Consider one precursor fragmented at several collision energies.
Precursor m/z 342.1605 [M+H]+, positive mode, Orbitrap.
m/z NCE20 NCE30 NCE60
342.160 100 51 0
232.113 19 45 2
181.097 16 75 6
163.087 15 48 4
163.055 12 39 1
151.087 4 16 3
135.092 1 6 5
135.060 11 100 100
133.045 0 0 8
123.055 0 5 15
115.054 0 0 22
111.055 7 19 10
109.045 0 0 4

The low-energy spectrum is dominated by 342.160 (C19H21FN3O2+), the high-energy spectrum by 135.060 (C9H8F+).
Formula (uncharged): C19H20FN3O2. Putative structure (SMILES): c1(C2(C(=O)N3CC(Cn4nc(C)ccc4=O)C3)CC2)ccc(F)cc1.
